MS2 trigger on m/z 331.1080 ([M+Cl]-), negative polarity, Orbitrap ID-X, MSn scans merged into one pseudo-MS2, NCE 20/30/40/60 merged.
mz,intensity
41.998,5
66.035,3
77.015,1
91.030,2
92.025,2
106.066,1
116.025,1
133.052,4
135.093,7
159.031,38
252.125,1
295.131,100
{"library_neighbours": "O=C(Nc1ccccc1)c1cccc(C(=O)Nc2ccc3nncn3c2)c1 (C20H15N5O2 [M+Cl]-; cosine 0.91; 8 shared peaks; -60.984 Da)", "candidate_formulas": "C15H16N6O (+0.1 ppm), C7H17F5N6O (+0.7 ppm), C17H19F3O (-0.7 ppm), C7H18ClFN10 (-0.8 ppm), C12H25O6P (-0.9 ppm); 17 CHNOPSFCl formulas within 5 ppm", "formula": "C15H16N6O", "diagnostic_ions": "41.998 = cyanate", "groups": "amide, pyridine, pyrazole", "smiles": "Cn1nc2c(c1C(=O)Nc1ccc3ncnn3c1)CCCC2"}
